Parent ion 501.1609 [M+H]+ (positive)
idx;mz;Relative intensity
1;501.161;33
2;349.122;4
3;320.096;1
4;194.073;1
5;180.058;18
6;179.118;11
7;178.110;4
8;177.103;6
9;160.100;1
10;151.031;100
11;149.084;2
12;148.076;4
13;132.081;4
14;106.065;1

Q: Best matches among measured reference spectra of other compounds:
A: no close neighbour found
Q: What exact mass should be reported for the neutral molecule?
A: 500.1537
Q: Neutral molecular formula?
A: C26H29ClN2O4S
Q: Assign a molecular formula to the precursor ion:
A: C26H30ClN2O4S+
Q: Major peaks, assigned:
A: 180.058 C10H11ClN+; 179.118 C10H15N2O+; 151.031 C9H8Cl+
Q: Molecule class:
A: Benzenoids > Benzene and substituted derivatives > Sulfanilides
Q: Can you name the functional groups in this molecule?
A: alcohol, methoxy, tertiary amine, aniline nitrogen, sulfonamide, benzene ring, aryl chloride
Q: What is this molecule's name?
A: kn-93
Q: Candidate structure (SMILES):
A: COc1ccc(S(=O)(=O)N(CCO)c2ccccc2CN(C)CC=Cc2ccc(Cl)cc2)cc1
Q: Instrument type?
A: Orbitrap ID-X
Q: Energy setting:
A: 20% (normalized)
